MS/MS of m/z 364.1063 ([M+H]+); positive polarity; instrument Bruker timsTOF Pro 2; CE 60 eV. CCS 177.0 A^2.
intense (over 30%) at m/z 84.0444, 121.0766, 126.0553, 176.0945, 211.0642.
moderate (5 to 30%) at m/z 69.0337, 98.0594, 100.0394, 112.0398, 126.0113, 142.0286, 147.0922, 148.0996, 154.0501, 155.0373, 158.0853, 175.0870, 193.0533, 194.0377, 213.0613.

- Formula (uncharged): C17H18ClN3O4
- Suggested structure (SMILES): O=C(CCN1C(=O)CCC1=O)Nc1cc(N2CCCC2=O)ccc1Cl
